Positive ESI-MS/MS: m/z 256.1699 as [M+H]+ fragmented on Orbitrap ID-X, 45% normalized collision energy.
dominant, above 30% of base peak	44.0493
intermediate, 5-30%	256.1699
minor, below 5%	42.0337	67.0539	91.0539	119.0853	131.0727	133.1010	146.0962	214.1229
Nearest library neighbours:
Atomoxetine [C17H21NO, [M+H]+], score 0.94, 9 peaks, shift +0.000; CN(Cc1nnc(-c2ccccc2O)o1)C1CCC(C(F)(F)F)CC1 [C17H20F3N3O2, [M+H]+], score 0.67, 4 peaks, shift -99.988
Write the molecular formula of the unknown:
C17H21NO
Report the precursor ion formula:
C17H22NO+
How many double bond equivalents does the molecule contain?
8
